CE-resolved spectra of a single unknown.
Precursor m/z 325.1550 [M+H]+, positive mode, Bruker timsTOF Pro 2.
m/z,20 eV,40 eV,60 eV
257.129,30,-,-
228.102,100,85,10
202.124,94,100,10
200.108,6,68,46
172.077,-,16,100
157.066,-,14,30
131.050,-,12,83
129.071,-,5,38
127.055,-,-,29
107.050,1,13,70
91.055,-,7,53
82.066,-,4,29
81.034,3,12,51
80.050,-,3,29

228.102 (C14H14NO2+) rules the low-energy spectrum, and 172.077 (C11H10NO+) rules the high-energy one.
Fragment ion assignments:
257.129 C15H17N2O2+; 228.102 C14H14NO2+; 202.124 C13H16NO+; 200.108 C13H14NO+; 172.077 C11H10NO+; 157.066 C11H9O+; 131.050 C9H7O+; 129.071 C10H9+
Determine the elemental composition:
C19H20N2O3
Deduced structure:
O=C(NCc1ccco1)N1CCCC2(C=Cc3ccccc3O2)C1
Identify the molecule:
N-[(furan-2-yl)methyl]spiro[chromene-2,3'-piperidine]-1'-carboxamide
